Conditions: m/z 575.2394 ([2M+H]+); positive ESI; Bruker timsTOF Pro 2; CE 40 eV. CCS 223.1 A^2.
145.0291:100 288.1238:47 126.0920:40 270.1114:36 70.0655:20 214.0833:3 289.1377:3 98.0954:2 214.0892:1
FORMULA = C16H17NO4
PRECURSOR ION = C32H35N2O8+
FRAGMENTS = 288.1238 C16H18NO4+, 270.1114 C16H16NO3+, 145.0291 C9H5O2+, 126.0920 C7H12NO+, 70.0655 C4H8N+
SMILES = CC(CN(C(=O)c1coc2ccccc12)C1CC1)C(=O)O
NAME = 3-[1-(1-benzofuran-3-yl)-N-cyclopropylformamido]-2-methylpropanoic acid
